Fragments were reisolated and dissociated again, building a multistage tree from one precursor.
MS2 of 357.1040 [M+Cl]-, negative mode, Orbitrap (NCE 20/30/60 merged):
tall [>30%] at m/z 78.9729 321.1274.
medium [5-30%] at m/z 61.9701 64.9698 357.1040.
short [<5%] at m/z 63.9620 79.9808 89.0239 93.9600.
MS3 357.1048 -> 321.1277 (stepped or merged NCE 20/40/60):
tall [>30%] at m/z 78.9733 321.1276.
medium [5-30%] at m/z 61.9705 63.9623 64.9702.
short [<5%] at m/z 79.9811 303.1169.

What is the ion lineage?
C16H22ClN2O3S- -(ClH)-> C16H21N2O3S-
Formula	C16H22N2O3S
Smiles	NS(=O)(=O)Cc1cccc(C(=O)NC2CC23CCCCC3)c1
